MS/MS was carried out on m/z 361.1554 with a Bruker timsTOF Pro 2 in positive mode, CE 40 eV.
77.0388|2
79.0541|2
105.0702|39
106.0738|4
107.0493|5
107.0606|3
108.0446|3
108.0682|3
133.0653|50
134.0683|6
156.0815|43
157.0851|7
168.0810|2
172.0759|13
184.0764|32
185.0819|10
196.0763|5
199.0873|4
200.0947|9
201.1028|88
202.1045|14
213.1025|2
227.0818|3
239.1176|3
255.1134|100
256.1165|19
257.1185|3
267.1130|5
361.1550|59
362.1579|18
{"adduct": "[M+H]+", "candidate_formulas": "C9H19F3N8O4 (0.0 ppm), C22H20N2O3 (+2.0 ppm), C12H27ClFN4O3P (-3.4 ppm), C9H23Cl2FN10 (+3.6 ppm), C14H27F2O6P (-8.9 ppm); 89 CHNOPSFCl formulas within 10 ppm", "formula": "C22H20N2O3", "groups": "amide; benzene ring; pyridine", "smiles": "O=C(NCc1ccnc(Oc2ccccc2)c1)C1COc2ccccc2C1"}
